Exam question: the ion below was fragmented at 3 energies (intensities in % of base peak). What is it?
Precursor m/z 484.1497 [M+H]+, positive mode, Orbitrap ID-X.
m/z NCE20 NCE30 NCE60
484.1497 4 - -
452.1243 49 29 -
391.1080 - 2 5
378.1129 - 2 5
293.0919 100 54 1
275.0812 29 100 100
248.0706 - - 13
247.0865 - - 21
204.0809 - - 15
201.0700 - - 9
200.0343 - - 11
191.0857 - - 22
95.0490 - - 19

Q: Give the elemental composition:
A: C27H21N3O6
Q: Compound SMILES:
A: COC(=O)c1ccc(C(=O)OC)c(NC(=O)c2c(-c3ccccc3)c(-c3ccccc3)n[nH]c2=O)c1
